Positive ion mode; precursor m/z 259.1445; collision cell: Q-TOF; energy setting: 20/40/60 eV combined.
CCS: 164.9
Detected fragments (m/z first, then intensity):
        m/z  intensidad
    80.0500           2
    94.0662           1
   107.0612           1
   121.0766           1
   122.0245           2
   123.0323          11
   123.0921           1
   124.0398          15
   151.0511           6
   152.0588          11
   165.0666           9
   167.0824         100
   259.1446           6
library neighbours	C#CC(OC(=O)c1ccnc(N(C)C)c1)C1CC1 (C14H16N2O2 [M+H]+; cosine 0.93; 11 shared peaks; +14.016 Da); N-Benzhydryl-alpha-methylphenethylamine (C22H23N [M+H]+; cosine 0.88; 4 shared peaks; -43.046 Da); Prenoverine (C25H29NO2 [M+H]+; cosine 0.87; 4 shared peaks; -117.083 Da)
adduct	[M+H]+
formula	C15H18N2O2
fragments	167.0824 C8H11N2O2+, 124.0398 C6H6NO2+, 123.0323 C6H5NO2+
smiles	C#CCC(OC(=O)c1ccnc(N(C)C)c1)C1CC1
name	1-cyclopropylbut-3-yn-1-yl 2-(dimethylamino)pyridine-4-carboxylate
